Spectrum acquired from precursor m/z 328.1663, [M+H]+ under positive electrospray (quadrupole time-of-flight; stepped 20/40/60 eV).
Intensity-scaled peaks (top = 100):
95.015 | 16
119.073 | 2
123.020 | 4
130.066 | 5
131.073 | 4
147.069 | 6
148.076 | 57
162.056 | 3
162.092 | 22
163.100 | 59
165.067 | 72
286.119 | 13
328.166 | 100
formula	C18H21N3O3
name	6-(6-methoxy-1,2,3,4-tetrahydroquinoline-1-carbonyl)-2-propyl-2,3-dihydropyridazin-3-one
smiles	CCCn1nc(C(=O)N2CCCc3cc(OC)ccc32)ccc1=O
